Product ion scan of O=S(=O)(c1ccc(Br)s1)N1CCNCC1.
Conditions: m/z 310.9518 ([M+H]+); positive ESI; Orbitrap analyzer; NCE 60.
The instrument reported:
x = 42.0337, relInt = 3, annotation = C2H4N+; x = 44.0493, relInt = 28, annotation = C2H6N+; x = 56.0492, relInt = 46, annotation = C3H6N+; x = 57.0570, relInt = 13, annotation = C3H7N+; x = 58.0648, relInt = 9, annotation = C3H8N+; x = 83.0600, relInt = 19, annotation = C4H7N2+; x = 84.0678, relInt = 5, annotation = C4H8N2+; x = 85.0756, relInt = 100, annotation = C4H9N2+; x = 86.0834, relInt = 16, annotation = C4H10N2+
